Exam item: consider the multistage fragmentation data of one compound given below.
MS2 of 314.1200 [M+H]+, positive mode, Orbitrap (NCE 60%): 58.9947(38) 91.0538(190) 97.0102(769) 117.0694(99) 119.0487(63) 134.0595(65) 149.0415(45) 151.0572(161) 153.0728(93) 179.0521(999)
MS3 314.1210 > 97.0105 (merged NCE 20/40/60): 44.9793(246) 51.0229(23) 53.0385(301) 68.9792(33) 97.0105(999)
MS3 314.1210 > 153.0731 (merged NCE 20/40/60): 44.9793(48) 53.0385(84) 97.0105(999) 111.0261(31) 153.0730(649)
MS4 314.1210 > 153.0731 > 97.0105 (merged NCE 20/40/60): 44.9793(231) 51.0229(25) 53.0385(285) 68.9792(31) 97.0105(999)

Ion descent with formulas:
C18H20NO2S+ -(C13H15NO2)-> C5H5S+
C18H20NO2S+ -(C9H7NO2)-> C9H13S+ -(C4H8)-> C5H5S+
Based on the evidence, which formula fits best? C18H19NO2S
Molecular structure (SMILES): c12c(C(=O)Nc3cccc(C(C)=O)c3)csc1CC(C)CC2
